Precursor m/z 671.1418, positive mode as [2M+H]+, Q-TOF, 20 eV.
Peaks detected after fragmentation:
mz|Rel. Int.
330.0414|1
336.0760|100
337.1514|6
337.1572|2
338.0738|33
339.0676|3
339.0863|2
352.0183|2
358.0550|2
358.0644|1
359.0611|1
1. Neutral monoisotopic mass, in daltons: 335.0673
2. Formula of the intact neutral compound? C15H14ClN3O4
